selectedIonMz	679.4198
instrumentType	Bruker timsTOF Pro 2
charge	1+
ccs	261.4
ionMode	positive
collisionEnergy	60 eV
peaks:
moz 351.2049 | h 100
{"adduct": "[2M+Na]+", "formula": "C20H28N2O2", "rdbe": "8"}
